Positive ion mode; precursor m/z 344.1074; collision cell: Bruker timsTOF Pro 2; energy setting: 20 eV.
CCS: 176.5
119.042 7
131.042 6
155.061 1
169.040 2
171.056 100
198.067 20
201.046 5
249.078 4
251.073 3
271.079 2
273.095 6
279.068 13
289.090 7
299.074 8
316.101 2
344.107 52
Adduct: [M+H]+
Candidate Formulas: C17H15ClFN5 (+0.4 ppm), C15H11F2N7O (+2.4 ppm), C9H13F4N7O3 (-4.3 ppm), C10H17F3N5O3P (-5.8 ppm), C11H19ClF5NO3 (+8.0 ppm); 77 CHNOPSFCl formulas within 10 ppm
Formula: C15H11F2N7O
Precursor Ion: C15H12F2N7O+
Fragments: 131.042 C5H5F2N2+; 119.042 C4H5F2N2+
Groups: benzene ring, imidazole, pyrazole
Smiles: O=c1c2cnn(-c3ccccc3)c2nnn1Cc1nccn1C(F)F
